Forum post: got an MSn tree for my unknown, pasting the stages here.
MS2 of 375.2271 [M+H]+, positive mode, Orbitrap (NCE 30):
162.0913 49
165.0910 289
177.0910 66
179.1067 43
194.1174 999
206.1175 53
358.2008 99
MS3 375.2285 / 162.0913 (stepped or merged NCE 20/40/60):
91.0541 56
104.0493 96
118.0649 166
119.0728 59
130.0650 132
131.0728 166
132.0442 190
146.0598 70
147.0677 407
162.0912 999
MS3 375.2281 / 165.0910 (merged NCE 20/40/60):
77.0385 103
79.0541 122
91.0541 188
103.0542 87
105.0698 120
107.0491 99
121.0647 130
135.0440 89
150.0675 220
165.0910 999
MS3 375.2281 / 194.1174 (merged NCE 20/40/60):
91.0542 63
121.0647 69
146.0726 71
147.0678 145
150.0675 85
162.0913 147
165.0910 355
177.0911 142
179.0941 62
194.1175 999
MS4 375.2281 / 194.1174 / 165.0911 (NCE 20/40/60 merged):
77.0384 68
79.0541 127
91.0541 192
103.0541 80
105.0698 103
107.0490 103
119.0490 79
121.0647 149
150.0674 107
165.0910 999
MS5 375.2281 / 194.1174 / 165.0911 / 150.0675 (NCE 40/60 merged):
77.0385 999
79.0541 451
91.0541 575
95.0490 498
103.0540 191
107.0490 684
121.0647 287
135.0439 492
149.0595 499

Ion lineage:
C21H31N2O4+, minus C11H19NO3 gives C10H12NO+
C21H31N2O4+, minus C11H18N2O2 gives C10H13O2+
C21H31N2O4+, minus C10H15NO2 gives C11H16NO2+, minus CH3N gives C10H13O2+, minus CH3 gives C9H10O2+
1. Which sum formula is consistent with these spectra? C21H30N2O4
2. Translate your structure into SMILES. c1(OC)cc(Cc2cc(OC)c(OC)cc2CCN)c(CCN)cc1OC
